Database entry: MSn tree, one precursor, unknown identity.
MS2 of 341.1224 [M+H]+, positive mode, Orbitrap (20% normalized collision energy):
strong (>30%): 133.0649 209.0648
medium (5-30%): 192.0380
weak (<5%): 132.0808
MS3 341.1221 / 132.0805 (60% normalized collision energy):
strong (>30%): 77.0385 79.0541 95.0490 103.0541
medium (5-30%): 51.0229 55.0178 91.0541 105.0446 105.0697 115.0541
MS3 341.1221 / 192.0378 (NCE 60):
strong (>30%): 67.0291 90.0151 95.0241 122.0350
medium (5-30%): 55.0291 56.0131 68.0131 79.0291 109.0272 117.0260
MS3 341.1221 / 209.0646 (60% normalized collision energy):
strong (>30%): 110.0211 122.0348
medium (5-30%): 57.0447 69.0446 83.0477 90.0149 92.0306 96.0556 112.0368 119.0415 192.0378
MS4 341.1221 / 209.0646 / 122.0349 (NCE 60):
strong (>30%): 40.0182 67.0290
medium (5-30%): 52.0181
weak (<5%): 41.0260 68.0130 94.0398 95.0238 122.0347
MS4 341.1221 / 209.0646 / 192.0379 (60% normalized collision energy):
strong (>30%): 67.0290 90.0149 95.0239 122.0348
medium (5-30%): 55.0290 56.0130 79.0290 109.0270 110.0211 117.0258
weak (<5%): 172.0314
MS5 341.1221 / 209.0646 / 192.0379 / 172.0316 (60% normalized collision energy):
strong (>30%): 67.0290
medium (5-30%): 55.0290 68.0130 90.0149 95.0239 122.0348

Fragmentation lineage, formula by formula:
C15H16F3N4O2+, minus C6H6F3N3O2 gives C9H10N+
C15H16F3N4O2+, minus C9H11NO gives C6H5F3N3O+
C15H16F3N4O2+, minus C9H8O gives C6H8F3N4O+, minus CH4F3N gives C5H4N3O+
C15H16F3N4O2+, minus C9H8O gives C6H8F3N4O+, minus H3N gives C6H5F3N3O+, minus FH gives C6H4F2N3O+
Suggest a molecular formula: C15H15F3N4O2. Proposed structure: O=C(Nc1cnn(CC(F)(F)F)c1)NC1c2ccccc2CC1O.
